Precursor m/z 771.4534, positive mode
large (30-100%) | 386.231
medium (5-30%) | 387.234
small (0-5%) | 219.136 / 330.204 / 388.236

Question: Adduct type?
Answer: [2M+H]+
Question: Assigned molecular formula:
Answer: C19H27N7O2
Question: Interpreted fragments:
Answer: 386.231 C19H28N7O2+
Question: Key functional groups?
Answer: amide, piperidine, pyrazole
Question: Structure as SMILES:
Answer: CCC(=O)N1CCCC(C(=O)Nc2cnn(Cc3nnc4n3CCCC4)c2)C1
Question: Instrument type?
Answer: Bruker timsTOF Pro 2
Question: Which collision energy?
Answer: 40 eV
Question: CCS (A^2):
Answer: 264.3
